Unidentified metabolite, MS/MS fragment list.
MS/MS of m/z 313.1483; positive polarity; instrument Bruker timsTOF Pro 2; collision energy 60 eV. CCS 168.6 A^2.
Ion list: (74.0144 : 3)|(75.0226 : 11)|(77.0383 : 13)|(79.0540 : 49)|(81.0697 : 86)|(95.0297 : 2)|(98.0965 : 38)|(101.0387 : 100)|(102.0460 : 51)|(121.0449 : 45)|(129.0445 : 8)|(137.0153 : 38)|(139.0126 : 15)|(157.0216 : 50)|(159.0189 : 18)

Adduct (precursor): [M+H]+. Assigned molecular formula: C16H22ClFN2O. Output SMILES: CC(=O)NC1CCC(NCCc2c(F)cccc2Cl)CC1. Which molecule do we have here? N-(4-{[2-(2-chloro-6-fluorophenyl)ethyl]amino}cyclohexyl)acetamide.
